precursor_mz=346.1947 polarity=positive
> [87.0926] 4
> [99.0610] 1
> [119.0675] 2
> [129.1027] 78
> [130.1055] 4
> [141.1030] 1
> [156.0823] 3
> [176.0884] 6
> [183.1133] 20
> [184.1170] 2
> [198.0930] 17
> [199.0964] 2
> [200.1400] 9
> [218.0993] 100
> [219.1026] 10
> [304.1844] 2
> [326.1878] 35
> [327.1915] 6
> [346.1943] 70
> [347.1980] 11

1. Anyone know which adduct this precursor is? [M+H]+
2. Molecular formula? C16H25F2N3O3
3. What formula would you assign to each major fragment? 326.1878 C16H25FN3O3+; 218.0993 C10H14F2NO2+; 200.1400 C9H18N3O2+; 198.0930 C10H13FNO2+; 183.1133 C9H15N2O2+; 176.0884 C8H12F2NO+; 129.1027 C6H13N2O+; 87.0926 C4H11N2+
4. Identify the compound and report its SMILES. CC(=O)N1CCN(C(=O)CCNC(=O)C2CCC(F)(F)CC2)CC1
5. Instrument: Bruker timsTOF Pro 2
6. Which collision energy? 20 eV
7. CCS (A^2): 186.1
